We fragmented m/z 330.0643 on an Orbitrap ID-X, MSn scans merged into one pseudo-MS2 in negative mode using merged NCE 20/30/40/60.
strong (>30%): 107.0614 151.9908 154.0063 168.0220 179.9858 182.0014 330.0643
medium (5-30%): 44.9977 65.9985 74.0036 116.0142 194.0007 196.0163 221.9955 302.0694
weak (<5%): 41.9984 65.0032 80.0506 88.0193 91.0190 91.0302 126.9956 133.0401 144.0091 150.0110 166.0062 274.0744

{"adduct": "[M-H]-", "candidate_formulas": "C11H23Cl2N3S2 (+1.6 ppm), C16H14ClN3O3 (-2.4 ppm), C9H10F5N5O3 (+3.6 ppm), C9H19ClFN5OS2 (+3.7 ppm), C13H14FNO8 (+3.7 ppm); 38 CHNOPSFCl formulas within 5 ppm", "formula": "C16H14ClN3O3", "name": "2-(6-chloro-3-oxo-2,3-dihydro-4H-1,4-benzoxazin-4-yl)-N-(4-methylpyridin-3-yl)acetamide", "smiles": "Cc1ccncc1NC(=O)CN1C(=O)COc2ccc(Cl)cc21"}
